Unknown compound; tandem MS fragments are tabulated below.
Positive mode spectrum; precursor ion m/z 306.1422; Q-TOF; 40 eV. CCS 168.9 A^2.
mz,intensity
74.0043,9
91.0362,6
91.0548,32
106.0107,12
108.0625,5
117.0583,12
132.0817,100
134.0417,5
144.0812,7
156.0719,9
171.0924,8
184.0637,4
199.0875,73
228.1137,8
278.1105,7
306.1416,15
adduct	[M+H]+
neutral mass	305.1340
precursor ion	C16H18F2N3O+
fragments	278.1105 C14H14F2N3O+; 228.1137 C13H14N3O+; 199.0875 C12H11N2O+; 134.0417 C5H6F2NO+; 117.0583 C5H8FNO+; 108.0625 C4H8F2N+; 106.0107 C3H2F2NO+; 91.0362 C4H5F2+
neutral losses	C2H4 (ethylene) to 278.1105
formula	C16H17F2N3O
rdbe	9
groups	amide; benzene ring; pyrazole
smiles	Cc1ccccc1-n1ncc(C(=O)N2CCC2C(F)F)c1C
